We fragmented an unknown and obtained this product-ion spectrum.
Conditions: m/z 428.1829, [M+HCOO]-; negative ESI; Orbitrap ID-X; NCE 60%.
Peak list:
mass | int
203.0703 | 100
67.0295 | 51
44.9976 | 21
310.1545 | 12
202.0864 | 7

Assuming [M+HCOO]-, subtracting the adduct gives 428.1829 - 44.9982 = 383.1847 Da for the neutral.
Accurate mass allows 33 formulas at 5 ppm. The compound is C21H25N3O4 (+0.5 ppm, 11 rings plus double bonds).
Fragment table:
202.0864 C12H12NO2-, loss of C10H14N2O4
67.0295 C3H3N2-, loss of C19H23NO6
Best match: CCCc1cc(=O)oc2cc(OC(C)C(=O)NCCCn3ccnc3)ccc12 [C21H25N3O4]
